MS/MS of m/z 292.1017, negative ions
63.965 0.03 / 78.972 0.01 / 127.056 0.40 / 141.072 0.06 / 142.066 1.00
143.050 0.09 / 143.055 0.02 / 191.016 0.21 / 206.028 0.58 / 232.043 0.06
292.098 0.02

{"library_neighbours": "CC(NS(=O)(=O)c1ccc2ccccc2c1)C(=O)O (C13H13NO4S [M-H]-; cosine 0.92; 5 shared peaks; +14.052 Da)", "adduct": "[M-H]-", "formula": "C15H19NO3S", "groups": "alcohol; sulfonamide; benzene ring", "smiles": "c1ccc2cccc(S(=O)(=O)NC(C)C(C)CO)c2c1", "instrument": "Bruker timsTOF Pro 2", "collision_energy": "40 eV", "ccs": "164.9"}
